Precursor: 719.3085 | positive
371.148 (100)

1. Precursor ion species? [2M+Na]+
2. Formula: C20H20N4O2
3. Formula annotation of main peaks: 371.148 C20H20N4NaO2+
4. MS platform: Bruker timsTOF Pro 2
5. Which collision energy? 20 eV
6. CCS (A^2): 257.7
